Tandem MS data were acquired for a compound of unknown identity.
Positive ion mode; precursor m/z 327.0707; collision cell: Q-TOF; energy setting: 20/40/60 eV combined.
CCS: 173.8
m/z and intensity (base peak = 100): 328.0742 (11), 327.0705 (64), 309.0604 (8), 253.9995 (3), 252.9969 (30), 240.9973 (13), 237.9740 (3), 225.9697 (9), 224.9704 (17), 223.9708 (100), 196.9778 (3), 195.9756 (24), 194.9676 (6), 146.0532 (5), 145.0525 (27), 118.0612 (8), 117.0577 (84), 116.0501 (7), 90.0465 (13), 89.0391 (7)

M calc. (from [M+H]+): 327.0707 - 1.0073 = 326.0634 Da
Elemental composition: C14H19BrN2O2, +1.3 ppm, RDBE 6.
Identify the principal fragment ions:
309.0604 C14H18BrN2O+, loss of water (H2O)
252.9969 C10H10BrN2O+, loss of C4H10O
240.9973 C9H10BrN2O+, loss of C5H10O
223.9708 C9H7BrNO+, loss of C5H13NO
195.9756 C8H7BrN+, loss of C6H13NO2
194.9676 C8H6BrN+, loss of C6H14NO2
145.0525 C9H7NO+, loss of C5H13BrNO
117.0577 C8H7N+, loss of C6H13BrNO2
116.0501 C8H6N+, loss of C6H14BrNO2
Explained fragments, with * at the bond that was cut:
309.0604 *C(CNC(=O)c1cc(Br)cnc1C1CC1)C(C)C
252.9969 *CNC(=O)c1cc(Br)cnc1C1CC1
240.9973 *NC(=O)c1cc(Br)cnc1C1CC1
223.9708 *C(=O)c1cc(Br)cnc1C1CC1
These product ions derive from CC(C)C(O)CNC(=O)c1cc(Br)cnc1C1CC1, molecular formula C14H19BrN2O2.
